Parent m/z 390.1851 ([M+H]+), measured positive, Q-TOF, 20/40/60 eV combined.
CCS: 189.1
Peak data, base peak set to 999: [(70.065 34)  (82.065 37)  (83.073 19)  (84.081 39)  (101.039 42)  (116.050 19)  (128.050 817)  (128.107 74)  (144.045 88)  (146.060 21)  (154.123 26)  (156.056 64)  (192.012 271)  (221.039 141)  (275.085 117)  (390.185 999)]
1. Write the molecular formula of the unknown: C20H27N3O3S
2. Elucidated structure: CC1CN(CC2CCCN2S(=O)(=O)c2cccc3cnccc23)CC(C)O1
